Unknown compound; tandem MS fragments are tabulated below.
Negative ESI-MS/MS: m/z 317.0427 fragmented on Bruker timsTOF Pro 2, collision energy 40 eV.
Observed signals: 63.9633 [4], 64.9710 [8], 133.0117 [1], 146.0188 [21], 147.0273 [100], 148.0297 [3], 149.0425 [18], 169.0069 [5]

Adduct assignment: [M-H]-. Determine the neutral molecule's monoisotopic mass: 318.0497. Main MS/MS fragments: 169.0069 C6H5N2O2S-, 149.0425 C9H9S-, 147.0273 C9H7S-, 146.0188 C9H6S-, 64.9710 HO2S-, 63.9633 O2S-. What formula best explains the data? C15H14N2O2S2. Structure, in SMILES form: Cc1sc2ccccc2c1S(=O)(=O)NCc1ccccn1. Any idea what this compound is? 2-methyl-N-[(pyridin-2-yl)methyl]-1-benzothiophene-3-sulfonamide.
